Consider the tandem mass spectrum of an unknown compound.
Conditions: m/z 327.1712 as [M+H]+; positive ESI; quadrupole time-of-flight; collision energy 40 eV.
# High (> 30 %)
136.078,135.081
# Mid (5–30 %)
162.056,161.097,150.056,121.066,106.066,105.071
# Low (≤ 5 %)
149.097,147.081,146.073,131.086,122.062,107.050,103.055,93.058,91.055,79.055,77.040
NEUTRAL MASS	326.1630
PRECURSOR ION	C19H23N2O3+
FRAGMENTS	162.056 C9H8NO2+; 161.097 C11H13O+; 150.056 C8H8NO2+; 136.078 C8H10NO+; 135.081 C9H11O+; 121.066 C8H9O+; 106.066 C7H8N+; 105.071 C8H9+
DIAGNOSTIC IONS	121.066 = methoxybenzyl; 91.055 = benzyl/tropylium; 77.040 = phenyl
FORMULA	C19H22N2O3
RDBE	10
GROUPS	methoxy; urea; benzene ring
SMILES	COc1cccc(NC(=O)N2CCCc3cc(OC)ccc3C2)c1
NAME	7-methoxy-N-(3-methoxyphenyl)-2,3,4,5-tetrahydro-1H-2-benzazepine-2-carboxamide
